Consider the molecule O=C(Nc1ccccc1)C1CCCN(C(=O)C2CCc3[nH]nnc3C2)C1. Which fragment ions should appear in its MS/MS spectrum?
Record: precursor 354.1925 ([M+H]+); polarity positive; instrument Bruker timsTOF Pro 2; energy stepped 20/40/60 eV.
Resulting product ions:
**Moderate (5-30%)** 94.065 [C6H8N+] 261.135 [C13H17N4O2+]
**Intense (above 30% of base peak)** 84.081 [C5H10N+] 112.076 [C6H10NO+] 326.186 354.193 [C19H24N5O2+]
